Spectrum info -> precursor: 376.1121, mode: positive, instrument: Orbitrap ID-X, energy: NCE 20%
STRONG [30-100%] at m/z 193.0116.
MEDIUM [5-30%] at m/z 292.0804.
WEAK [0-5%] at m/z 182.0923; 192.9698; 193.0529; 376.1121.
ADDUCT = [M+H]+
NEUTRAL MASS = 375.1053
CANDIDATE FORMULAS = C18H18FN3O3S (-1.2 ppm), C12H19FN7O2PS (+1.5 ppm), C12H18ClN7O5 (-2.6 ppm), C9H18F5N3O7 (-4.4 ppm), C12H23ClFN3O5S (+4.6 ppm); 62 CHNOPSFCl formulas within 5 ppm
FORMULA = C18H18FN3O3S
SMILES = COC1CC(c2nnc(C)o2)N(C(=O)c2sc3ccc(F)cc3c2C)C1
